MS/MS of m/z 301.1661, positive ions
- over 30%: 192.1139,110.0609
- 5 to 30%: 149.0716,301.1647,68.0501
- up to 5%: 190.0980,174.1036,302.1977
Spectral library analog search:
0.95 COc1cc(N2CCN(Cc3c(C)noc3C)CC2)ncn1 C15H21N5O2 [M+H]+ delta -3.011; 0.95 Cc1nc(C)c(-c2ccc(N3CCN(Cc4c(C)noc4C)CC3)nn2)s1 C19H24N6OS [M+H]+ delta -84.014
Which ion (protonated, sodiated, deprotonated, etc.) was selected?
[M+H]+
Candidate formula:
C16H20N4O2
Molecular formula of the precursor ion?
C16H21N4O2+
Fragment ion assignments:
192.1139 C10H14N3O+; 149.0716 C8H9N2O+; 110.0609 C6H8NO+; 68.0501 C4H6N+
Translate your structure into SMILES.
C1CN(Cc2c(C)noc2C)CCN1C(=O)c1ccccn1
MS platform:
Bruker timsTOF Pro 2
CE:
20 eV
CCS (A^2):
169.0
